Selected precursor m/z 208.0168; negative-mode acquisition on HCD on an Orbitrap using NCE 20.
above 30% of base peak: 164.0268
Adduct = [M-H]-
Formula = C10H8ClNO2
Groups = carboxylic acid, benzene ring, indole, aryl chloride
Smiles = C(=O)(O)c1[nH]c2ccc(C)cc2c1Cl
Name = 3-chloro-5-methyl-1H-indole-2-carboxylic acid
